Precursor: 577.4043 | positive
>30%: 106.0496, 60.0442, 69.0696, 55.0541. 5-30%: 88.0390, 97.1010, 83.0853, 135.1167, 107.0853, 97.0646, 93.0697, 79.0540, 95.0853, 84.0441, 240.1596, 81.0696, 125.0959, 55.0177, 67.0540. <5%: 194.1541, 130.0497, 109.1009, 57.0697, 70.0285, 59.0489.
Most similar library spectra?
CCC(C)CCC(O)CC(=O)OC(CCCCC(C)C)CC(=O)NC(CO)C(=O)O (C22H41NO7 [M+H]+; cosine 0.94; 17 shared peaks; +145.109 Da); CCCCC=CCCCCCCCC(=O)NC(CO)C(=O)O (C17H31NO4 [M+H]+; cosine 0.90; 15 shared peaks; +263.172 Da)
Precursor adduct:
[M+NH4]+
So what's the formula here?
C29H53NO9
Index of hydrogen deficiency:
4
Can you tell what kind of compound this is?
Carboxylic acids and derivatives / Amino acids, peptides, and analogues
Give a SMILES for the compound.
CC(C)CCCCC(CC(=O)NC(CO)C(=O)O)OC(=O)CC(CCC(C)C)OC(=O)CC(O)CCC(C)C
MS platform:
Orbitrap ID-X
Energy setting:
60% (normalized)
